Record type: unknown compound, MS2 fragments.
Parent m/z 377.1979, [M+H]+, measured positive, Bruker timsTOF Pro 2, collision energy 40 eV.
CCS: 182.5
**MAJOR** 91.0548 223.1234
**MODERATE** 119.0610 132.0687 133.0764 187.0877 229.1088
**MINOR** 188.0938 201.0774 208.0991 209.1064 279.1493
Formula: C22H24N4O2
Smiles: CCc1nc(CN2CC(C)C(=O)N(Cc3ccccc3)c3ccccc32)no1
